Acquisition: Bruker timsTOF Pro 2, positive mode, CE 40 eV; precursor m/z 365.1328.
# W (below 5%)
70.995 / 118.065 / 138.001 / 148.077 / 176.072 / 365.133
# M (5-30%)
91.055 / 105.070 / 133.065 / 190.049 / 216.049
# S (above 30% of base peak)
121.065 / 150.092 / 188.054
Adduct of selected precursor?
[M+H]+
Possible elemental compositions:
C14H25F4O2PS (+1.7 ppm), C21H20N2O2S (+2.7 ppm), C17H20N2O7 (-4.2 ppm), C11H26FN2O6PS (+6.0 ppm); 111 CHNOPSFCl formulas within 10 ppm
Assigned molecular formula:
C21H20N2O2S
List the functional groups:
amide, phenol, benzene ring, thiazole
Molecular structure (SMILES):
O=C(Cc1csc(Cc2ccccc2)n1)N1CCc2ccc(O)cc2C1
